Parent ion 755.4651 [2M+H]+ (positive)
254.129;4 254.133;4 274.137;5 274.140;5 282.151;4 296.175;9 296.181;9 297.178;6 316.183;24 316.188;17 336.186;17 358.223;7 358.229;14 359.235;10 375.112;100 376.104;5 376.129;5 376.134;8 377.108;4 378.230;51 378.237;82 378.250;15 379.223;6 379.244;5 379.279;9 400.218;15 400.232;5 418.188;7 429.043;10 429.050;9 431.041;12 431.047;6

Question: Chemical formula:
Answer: C21H29F2N3O
Question: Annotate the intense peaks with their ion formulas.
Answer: 358.229 C21H29FN3O+
Question: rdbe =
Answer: 8
Question: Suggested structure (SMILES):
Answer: C(C)(C)c1cccc(C(C)C)c1NC(=O)c1nn(CC(C)C)cc1C(F)F
Question: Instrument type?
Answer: Bruker timsTOF Pro 2
Question: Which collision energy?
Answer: stepped 20/40/60 eV
Question: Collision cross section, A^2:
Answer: 274.2
